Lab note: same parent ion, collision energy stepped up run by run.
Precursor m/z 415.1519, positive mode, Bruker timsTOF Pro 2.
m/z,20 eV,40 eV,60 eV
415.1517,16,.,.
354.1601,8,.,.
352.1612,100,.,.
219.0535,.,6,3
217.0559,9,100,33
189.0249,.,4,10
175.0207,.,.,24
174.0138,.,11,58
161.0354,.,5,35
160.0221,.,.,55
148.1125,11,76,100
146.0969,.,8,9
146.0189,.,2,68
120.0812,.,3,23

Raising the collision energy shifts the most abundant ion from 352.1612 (C21H24N2OS+) to 148.1125 (C10H14N+).
- Ionization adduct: [M+H]+
- Top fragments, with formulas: 352.1612 C21H24N2OS+; 217.0559 C12H11NOS+; 174.0138 C10H6OS+; 160.0221 C9H6NS+; 148.1125 C10H14N+; 146.0189 C9H6S+; 120.0812 C8H10N+
- Which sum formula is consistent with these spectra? C22H26N2O2S2
- Top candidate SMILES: CCN(CCNC(=O)c1sc2ccccc2c1CS(C)=O)c1ccccc1C
- What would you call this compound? N-{2-[ethyl(2-methylphenyl)amino]ethyl}-3-(methanesulfinylmethyl)-1-benzothiophene-2-carboxamide
